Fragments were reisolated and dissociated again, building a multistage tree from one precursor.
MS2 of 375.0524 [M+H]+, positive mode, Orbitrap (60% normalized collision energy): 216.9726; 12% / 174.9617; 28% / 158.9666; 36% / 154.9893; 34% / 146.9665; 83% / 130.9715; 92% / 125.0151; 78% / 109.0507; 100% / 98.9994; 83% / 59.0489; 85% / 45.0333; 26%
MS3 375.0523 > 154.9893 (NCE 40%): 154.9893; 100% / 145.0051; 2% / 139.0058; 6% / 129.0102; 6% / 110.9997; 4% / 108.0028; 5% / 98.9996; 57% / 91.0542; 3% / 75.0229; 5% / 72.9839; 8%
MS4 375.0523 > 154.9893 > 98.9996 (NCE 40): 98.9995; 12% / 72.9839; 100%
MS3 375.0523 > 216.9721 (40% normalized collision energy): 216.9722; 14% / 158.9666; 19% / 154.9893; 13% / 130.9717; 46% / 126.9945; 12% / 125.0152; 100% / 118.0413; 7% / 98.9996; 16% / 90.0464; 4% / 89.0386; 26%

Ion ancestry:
C13H16ClN4O5S+ -(C5H10N4O2)-> C8H6ClO3S+
{"formula": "C13H15ClN4O5S", "smiles": "COCCOc1ccc(Cl)cc1S(=O)(=O)NC(=O)c1cnnn1C"}
